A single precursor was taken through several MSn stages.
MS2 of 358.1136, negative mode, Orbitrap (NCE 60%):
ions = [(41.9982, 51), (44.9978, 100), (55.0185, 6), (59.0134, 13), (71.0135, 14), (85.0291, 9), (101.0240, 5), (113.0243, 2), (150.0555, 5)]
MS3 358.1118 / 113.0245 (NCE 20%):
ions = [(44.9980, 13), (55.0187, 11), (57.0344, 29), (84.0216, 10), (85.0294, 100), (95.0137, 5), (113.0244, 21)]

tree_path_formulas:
C15H20NO9-, minus C10H15NO6 gives C5H5O3-
- By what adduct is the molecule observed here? [M+HCOO]-
- Write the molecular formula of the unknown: C14H19NO7
- Molecule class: Fatty acyl glycosides
- In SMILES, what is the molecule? NC(=O)C(OC1OC(CO)C(O)C(O)C1O)c1ccccc1
